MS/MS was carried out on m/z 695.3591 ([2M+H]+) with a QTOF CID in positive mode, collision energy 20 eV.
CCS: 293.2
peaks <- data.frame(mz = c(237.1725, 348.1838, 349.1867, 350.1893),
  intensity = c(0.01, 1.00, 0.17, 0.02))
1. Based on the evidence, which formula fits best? C17H22FN5O2
2. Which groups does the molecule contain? amide, pyrrolidine, aryl fluoride
3. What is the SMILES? C1(C2CCN(C(=O)c3cc(F)c[nH]3)C2c2n[nH]c(=O)n2C(C)C)CC1
